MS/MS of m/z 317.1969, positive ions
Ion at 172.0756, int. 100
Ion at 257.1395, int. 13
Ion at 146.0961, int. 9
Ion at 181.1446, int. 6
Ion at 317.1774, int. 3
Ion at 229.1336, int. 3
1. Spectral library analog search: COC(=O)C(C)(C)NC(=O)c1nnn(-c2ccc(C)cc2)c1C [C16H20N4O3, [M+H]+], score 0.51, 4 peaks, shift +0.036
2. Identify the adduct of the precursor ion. [M+H]+
3. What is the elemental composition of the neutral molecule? C17H24N4O2
4. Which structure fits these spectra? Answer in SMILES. Cc1ccc(-n2cc(C(=O)NCCCOC(C)C)nn2)cc1C
5. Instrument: Orbitrap ID-X
6. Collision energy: NCE 30
